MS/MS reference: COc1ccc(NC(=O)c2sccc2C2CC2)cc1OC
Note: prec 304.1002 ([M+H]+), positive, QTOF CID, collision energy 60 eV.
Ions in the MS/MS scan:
(77.0386 46)
(79.0543 78)
(95.0128 5)
(97.0111 16)
(110.0368 6)
(123.0268 100)
(125.0230 5)
(125.0600 8)
(151.0212 4)
Ion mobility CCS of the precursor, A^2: 169.3
